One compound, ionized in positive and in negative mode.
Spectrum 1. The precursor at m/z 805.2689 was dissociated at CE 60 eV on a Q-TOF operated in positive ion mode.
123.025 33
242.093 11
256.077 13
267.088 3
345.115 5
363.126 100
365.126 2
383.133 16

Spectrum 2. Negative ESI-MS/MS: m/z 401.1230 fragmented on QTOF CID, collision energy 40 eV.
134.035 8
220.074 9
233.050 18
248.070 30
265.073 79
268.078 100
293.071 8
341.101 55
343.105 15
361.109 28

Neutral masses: 402.1308 from 805.2689 as [2M+H]+; 402.1303 from 401.1230 as [M-H]-.
- So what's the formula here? C20H17F3N4O2
- Assign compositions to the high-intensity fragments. from the [M-H]- precursor, 361.109 C20H14FN4O2-; 341.101 C18H12F3N4-; 265.073 C14H9N4O2-; 134.035 C6H4N3O-
- Canonical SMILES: Cc1ccc(C(=O)Nc2c(C(F)F)n[nH]c2C)cc1NC(=O)c1ccccc1F
- Proper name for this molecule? N-[3-(difluoromethyl)-5-methyl-1H-pyrazol-4-yl]-3-(2-fluorobenzamido)-4-methylbenzamide
